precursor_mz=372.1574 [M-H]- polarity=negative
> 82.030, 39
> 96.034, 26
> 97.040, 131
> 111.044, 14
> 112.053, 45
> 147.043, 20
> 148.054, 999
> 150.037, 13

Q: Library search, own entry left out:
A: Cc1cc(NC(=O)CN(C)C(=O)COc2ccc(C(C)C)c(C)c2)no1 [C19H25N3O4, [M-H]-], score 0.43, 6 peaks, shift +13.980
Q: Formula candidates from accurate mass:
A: C25H21F2N (+1.3 ppm), C15H19F4N7 (+2.3 ppm), C19H23N3O5 (+2.4 ppm), C13H24N7O4P (+5.2 ppm), C16H25ClFN5O2 (-9.1 ppm); 71 CHNOPSFCl formulas within 10 ppm
Q: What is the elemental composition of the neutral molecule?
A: C19H23N3O5
Q: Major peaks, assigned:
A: 97.040 C4H5N2O-; 82.030 C4H4NO-
Q: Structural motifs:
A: amide; methoxy; benzene ring
Q: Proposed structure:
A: CC=Cc1ccc(OCC(=O)N(C)CC(=O)Nc2cc(C)on2)c(OC)c1
Q: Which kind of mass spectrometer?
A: Bruker timsTOF Pro 2
Q: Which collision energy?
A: 60 eV
Q: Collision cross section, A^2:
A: 197.8
